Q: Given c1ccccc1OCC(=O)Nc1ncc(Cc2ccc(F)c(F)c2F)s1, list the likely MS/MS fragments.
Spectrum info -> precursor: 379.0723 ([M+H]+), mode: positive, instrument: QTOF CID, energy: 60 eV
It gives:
Intense (>30%): m/z 145.0265 [C7H4F3+]
Moderate (5-30%): m/z 77.0385 [C6H5+] 169.0258 184.0367 230.0247 [C10H7F3NS+] 257.0357 [C11H8F3N2S+]
Faint (<5%): m/z 79.0545 [C6H7+] 98.0060 [C4H4NS+] 107.0496 [C7H7O+] 125.0195 [C7H3F2+] 183.0090 200.9980 243.0206 [C10H6F3N2S+] 245.0358 [C10H8F3N2S+] 271.0146 [C11H6F3N2OS+]
Ion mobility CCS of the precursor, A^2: 188.9
